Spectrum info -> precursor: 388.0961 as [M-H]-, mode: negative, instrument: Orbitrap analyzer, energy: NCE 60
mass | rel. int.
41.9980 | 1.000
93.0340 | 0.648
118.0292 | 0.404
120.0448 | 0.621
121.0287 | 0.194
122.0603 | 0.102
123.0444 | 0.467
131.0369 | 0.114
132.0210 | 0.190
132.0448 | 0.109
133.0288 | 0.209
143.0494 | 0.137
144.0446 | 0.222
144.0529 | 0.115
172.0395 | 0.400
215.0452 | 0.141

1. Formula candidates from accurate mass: C21H15F4NO2 (-1.3 ppm), C20H16N5O2P (-2.0 ppm), C14H12F5N7O (+2.6 ppm), C18H19N3O5S (-3.0 ppm), C15H20ClF4NO4 (+4.3 ppm); 79 CHNOPSFCl formulas within 5 ppm
2. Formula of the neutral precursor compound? C18H19N3O5S
3. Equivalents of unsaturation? 11
4. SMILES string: CC=CC1=C(C(=O)O)N2C(=O)C(NC(=O)C(N)c3ccc(O)cc3)C2SC1
5. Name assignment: Cefprozil
